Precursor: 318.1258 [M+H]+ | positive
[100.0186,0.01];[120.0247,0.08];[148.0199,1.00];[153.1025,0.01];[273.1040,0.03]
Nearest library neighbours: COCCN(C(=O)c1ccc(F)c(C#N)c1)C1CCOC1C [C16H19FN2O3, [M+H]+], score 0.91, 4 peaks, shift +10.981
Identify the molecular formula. C16H16FN3O3
Key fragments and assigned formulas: 148.0199 C8H3FNO+, 120.0247 C7H3FN+
Write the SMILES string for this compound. N#Cc1cc(C(=O)N2CC3COCCC3(C(N)=O)C2)ccc1F
Which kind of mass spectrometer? Bruker timsTOF Pro 2
CE: 40 eV
CCS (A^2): 174.1
